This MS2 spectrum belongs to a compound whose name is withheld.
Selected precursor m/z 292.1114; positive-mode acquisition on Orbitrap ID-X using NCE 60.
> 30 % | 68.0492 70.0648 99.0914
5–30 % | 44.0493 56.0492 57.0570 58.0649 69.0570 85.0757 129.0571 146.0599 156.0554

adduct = [M+H]+
precursor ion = C14H18N3O2S+
formula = C14H17N3O2S
rdbe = 8
groups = secondary amine, sulfonamide, benzene ring, pyridine
name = Fasudil
smiles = O=S(=O)(c1cccc2cnccc12)N1CCCNCC1
